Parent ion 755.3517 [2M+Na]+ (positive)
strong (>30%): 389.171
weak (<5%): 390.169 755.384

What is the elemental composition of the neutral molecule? C19H22N6O2. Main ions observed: 389.171 C19H22N6NaO2+. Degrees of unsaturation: 12. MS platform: Bruker timsTOF Pro 2. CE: 20 eV. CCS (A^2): 266.9.
